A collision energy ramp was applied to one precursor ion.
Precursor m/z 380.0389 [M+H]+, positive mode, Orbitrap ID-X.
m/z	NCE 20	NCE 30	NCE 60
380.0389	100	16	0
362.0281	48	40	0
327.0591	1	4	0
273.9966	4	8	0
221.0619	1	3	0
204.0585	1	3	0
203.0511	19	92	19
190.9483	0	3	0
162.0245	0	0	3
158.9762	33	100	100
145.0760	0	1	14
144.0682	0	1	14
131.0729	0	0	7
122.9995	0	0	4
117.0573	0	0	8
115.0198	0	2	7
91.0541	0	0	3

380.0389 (C17H16Cl2N3OS+) is most intense at low collision energy but is overtaken by 158.9762 (C7H5Cl2+) at high collision energy.
{"fragments": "362.0281 C17H14Cl2N3S+, 203.0511 C10H9N3S+, 158.9762 C7H5Cl2+", "formula": "C17H15Cl2N3OS", "smiles": "Cn1c(SCc2c(Cl)cccc2Cl)nnc1C(O)c1ccccc1"}
